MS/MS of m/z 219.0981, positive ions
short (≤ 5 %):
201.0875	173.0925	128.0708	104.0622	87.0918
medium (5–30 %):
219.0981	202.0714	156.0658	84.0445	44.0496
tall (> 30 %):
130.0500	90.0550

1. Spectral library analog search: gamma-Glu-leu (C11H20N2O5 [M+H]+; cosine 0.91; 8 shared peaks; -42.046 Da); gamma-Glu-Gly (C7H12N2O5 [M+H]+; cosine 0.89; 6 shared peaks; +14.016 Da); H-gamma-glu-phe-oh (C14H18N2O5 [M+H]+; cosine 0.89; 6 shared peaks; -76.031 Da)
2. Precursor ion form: [M+H]+
3. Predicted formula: C8H14N2O5
4. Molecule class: Organic acids and derivatives > Carboxylic acids and derivatives > Amino acids, peptides, and analogues
5. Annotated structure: C(=O)(O)C(N)CCC(=O)NC(C)C(=O)O
6. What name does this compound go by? Gamma-Glutamylalanine
7. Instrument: Orbitrap ID-X
8. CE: 15% (normalized)
